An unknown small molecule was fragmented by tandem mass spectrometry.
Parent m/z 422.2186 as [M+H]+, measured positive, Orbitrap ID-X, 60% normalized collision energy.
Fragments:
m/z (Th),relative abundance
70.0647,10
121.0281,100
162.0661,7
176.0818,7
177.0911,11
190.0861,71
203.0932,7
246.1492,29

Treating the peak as [M+H]+ leaves a neutral of 422.2186 - 1.0073 = 421.2113 Da.
Formula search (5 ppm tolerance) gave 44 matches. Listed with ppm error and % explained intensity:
C23H27N5O3 -0.2 ppm, 100%
C18H28ClN9O +1.9 ppm, 100%
C17H28N9O2P +2.3 ppm, 100%
C20H28FN5O4 -2.9 ppm, 100%
C21H32N3O4P -4.1 ppm, 100%
Tied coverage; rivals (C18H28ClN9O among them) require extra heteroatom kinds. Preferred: C23H27N5O3, -0.2 ppm, RDBE 13.
Interpreting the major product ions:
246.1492 C15H20NO2+, loss of C8H8N4O
203.0932 C10H11N4O+, loss of C13H17NO2
190.0861 C11H12NO2+, loss of C12H16N4O
177.0911 C11H13O2+, loss of C12H15N5O
162.0661 C8H8N3O+, loss of C15H20N2O2
121.0281 C7H5O2+, loss of C16H23N5O
70.0647 C4H8N+, loss of C19H20N4O3
The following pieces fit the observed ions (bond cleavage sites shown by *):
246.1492 *CCN(CC*)C(=O)c1ccc(OCCCC)cc1
190.0861 *N(*)C(=O)c1ccc(OCCCC)cc1
177.0911 *C(=O)c1ccc(OCCCC)cc1
162.0661 *c1nc2ccncc2n(C)c1=O
Solution: 2-[4-(4-BUTOXYBENZOYL)PIPERAZIN-1-YL]-4-METHYL-3H,4H-PYRIDO[3,4-B]PYRAZIN-3-ONE (C23H27N5O3), SMILES N1(c2nc3ccncc3n(C)c2=O)CCN(C(=O)c2ccc(OCCCC)cc2)CC1.
